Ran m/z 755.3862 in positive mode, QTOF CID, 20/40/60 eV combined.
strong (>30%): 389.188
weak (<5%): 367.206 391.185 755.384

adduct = [2M+Na]+
formula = C19H30N2O3S
